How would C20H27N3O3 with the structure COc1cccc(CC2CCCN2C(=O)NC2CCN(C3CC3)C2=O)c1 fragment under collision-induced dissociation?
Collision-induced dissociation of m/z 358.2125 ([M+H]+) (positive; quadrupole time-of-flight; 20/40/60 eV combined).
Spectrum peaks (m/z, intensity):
70.065(8) "C4H8N+"
91.054(5) "C7H7+"
121.065(18) "C8H9O+"
147.081(4) "C10H11O+"
149.060(4)
158.069(2)
167.082(6) "C8H11N2O2+"
185.084(3) "C12H11NO+"
190.123(10) "C12H16NO+"
192.139(11) "C12H18NO+"
200.107(10) "C13H14NO+"
218.118(100) "C13H16NO2+"
358.213(24) "C20H28N3O3+"
Ion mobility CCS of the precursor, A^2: 179.8
